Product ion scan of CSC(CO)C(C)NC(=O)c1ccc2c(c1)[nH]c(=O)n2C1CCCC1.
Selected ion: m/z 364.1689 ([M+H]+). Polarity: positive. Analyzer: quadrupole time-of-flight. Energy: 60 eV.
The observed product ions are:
'105.046': 34
'133.040': 97
'161.035': 100
CCS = 276.4
